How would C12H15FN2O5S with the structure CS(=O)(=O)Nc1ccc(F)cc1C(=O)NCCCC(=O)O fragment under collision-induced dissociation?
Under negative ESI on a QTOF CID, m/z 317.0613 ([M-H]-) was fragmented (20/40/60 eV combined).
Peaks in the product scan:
major (> 30 %) at m/z 110.0407 [C6H5FN-]	239.0841 [C11H12FN2O3-]	317.0616 [C12H14FN2O5S-].
moderate (5–30 %) at m/z 135.0363 [C7H4FN2-]	153.0468 [C7H6FN2O-]	195.0939 [C10H12FN2O-]	203.0627 [C11H8FN2O-]	299.0507 [C12H12FN2O4S-].
minor (≤ 5 %) at m/z 90.0342 [C6H4N-]	109.0328	188.0186 [C7H7FNO2S-]	231.0243 [C8H8FN2O3S-].
Collision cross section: 163.1
